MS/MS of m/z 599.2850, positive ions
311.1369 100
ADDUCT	[2M+Na]+
FORMULA	C16H20N2O3
FRAGMENTS	311.1369 C16H20N2NaO3+
INSTRUMENT	Bruker timsTOF Pro 2
COLLISION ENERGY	stepped 20/40/60 eV
CCS	237.7
